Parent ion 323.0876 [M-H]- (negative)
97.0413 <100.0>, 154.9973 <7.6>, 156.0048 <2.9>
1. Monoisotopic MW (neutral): 324.0944
2. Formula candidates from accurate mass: C15H17FN2O3S (+1.5 ppm), C11H21F4O2PS (+3.9 ppm), C8H20ClF2N4O3P (+5.9 ppm); 74 CHNOPSFCl formulas within 10 ppm
3. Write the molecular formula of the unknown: C15H17FN2O3S
4. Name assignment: 2-{[(3-fluoro-4-methoxyphenyl)methyl]sulfanyl}-N-(3-methyl-1,2-oxazol-5-yl)propanamide
5. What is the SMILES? COc1ccc(CSC(C)C(=O)Nc2cc(C)no2)cc1F
6. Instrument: Bruker timsTOF Pro 2
7. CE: 40 eV
8. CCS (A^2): 177.1
